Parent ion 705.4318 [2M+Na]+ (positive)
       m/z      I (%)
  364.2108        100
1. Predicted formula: C19H27N5O
2. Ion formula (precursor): C38H54N10NaO2+
3. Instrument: Bruker timsTOF Pro 2
4. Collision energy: 40 eV
5. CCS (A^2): 268.8
